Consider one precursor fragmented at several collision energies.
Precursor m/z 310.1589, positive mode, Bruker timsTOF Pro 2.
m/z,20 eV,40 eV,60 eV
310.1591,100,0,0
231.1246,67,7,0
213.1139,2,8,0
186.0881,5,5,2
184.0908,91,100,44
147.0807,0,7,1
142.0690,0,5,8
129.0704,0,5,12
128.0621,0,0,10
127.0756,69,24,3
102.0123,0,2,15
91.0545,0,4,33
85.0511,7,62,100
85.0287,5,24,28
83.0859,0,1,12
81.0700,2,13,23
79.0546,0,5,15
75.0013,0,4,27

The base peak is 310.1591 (C15H24N3O2S+) when the collision energy is low and 85.0511 (C4H7NO+) when it is high.
Adduct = [M+H]+
Fragments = 184.0908 C8H14N3S+; 127.0756 C7H11O2+; 102.0123 C2H4N3S+; 91.0545 C7H7+; 85.0511 C4H7NO+; 85.0287 C4H5O2+; 83.0859 C6H11+; 81.0700 C6H9+
Formula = C15H23N3O2S
Smiles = O=C(CCC1CCCO1)Nc1nnc(C2CCCCC2)s1
